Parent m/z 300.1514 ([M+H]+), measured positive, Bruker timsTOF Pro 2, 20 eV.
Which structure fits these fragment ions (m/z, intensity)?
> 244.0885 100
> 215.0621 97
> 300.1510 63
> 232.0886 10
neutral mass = 299.1434
formula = C17H18FN3O
fragments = 244.0885 C13H11FN3O+; 232.0886 C12H11FN3O+; 215.0621 C12H8FN2O+
groups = amide, aniline nitrogen, benzene ring, pyridine, aryl fluoride
smiles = CC1(C)CCN1C(=O)c1cccnc1Nc1cccc(F)c1
